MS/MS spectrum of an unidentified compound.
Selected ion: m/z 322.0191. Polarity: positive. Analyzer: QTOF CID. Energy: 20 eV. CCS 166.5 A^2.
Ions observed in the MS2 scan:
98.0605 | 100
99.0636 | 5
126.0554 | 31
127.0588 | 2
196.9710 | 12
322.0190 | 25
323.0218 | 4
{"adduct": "[M+H]+", "neutral_mass": "321.0113", "precursor_ion": "C13H13BrN3O2+", "fragments": "196.9710 C7H6BrN2+, 98.0605 C5H8NO+", "formula": "C13H12BrN3O2", "rdbe": "9", "groups": "lactam, benzene ring, aryl bromide", "smiles": "CN1CC(c2nc(-c3ccccc3Br)no2)CC1=O"}
